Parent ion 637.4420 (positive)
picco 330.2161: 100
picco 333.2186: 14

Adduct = [2M+Na]+
Formula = C17H29N3O2
Precursor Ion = C34H58N6NaO4+
Fragments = 330.2161 C17H29N3NaO2+
Groups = amide, methoxy, piperidine, pyrazole
Smiles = CCc1nn(C)c(CC)c1CC(=O)N1CCCCC1COC
Instrument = Bruker timsTOF Pro 2
Collision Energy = 20 eV
Ccs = 246.1
